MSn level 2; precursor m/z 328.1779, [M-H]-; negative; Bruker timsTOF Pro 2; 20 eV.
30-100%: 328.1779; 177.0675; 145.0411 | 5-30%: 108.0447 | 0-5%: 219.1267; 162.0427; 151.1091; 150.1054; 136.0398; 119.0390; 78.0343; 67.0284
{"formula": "C17H23N5O2", "precursor_ion": "C17H22N5O2-", "groups": "methoxy; urea; pyridine; piperidine; imidazole", "name": "4-(1H-imidazol-1-yl)-N-[1-(3-methoxypyridin-4-yl)ethyl]piperidine-1-carboxamide", "smiles": "C1CN(C(=O)NC(C)c2ccncc2OC)CCC1n1ccnc1"}
